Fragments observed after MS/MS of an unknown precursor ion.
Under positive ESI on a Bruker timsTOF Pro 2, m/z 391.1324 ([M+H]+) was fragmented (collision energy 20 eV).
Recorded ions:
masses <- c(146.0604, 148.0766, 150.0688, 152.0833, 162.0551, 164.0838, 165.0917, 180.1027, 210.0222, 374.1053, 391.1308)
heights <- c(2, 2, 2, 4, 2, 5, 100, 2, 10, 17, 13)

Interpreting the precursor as [M+H]+ gives M = 391.1324 - 1.0073, i.e. 390.1251 Da.
Formula: C19H22N2O5S, +0.5 ppm, RDBE 10 (one of 149 candidates at 10 ppm).
Annotated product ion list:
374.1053 C19H20NO5S+, loss of ammonia (H3N)
210.0222 C9H8NO3S+, loss of C10H15NO2
165.0917 C10H13O2+, loss of C9H10N2O3S
164.0838 C10H12O2+, loss of C9H11N2O3S
152.0833 C9H12O2+, loss of C10H11N2O3S
Q: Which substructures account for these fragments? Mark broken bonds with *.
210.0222 *S(=O)(=O)c1ccc2c(c1)CC(=O)N2C
165.0917 *CCc1ccc(OC)c(OC)c1
164.0838 *CCc1ccc(OC)c(OC)c1
152.0833 *Cc1ccc(OC)c(OC)c1
These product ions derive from COc1ccc(CCNS(=O)(=O)c2ccc3c(c2)CC(=O)N3C)cc1OC, molecular formula C19H22N2O5S.
